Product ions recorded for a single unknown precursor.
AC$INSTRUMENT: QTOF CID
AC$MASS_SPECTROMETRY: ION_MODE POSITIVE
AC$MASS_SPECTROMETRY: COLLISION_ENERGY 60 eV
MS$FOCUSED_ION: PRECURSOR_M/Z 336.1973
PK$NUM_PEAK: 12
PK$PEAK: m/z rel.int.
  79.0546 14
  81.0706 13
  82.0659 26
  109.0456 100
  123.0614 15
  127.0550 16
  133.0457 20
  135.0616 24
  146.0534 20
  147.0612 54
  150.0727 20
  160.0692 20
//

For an [M+H]+ ion, the uncharged species has mass 336.1973 - 1.0073 = 335.1900 Da.
Elemental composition C19H26FNO3 (+1.0 ppm, RDBE 7), picked from 23 formulas within 10 ppm.
What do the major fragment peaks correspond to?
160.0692 C11H9F+, loss of C8H18NO3
150.0727 C9H9FN+, loss of C10H18O3
147.0612 C10H8F+, loss of C9H19NO3
146.0534 C10H7F+, loss of C9H20NO3
135.0616 C9H8F+, loss of C10H19NO3
133.0457 C9H6F+, loss of C10H21NO3
123.0614 C8H8F+, loss of C11H19NO3
109.0456 C7H6F+, loss of C12H21NO3; fluorobenzyl
82.0659 C5H8N+, loss of C14H19FO3
These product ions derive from CC1OCCCC1C(=O)N1CCC(O)(Cc2cccc(F)c2)CC1, molecular formula C19H26FNO3.
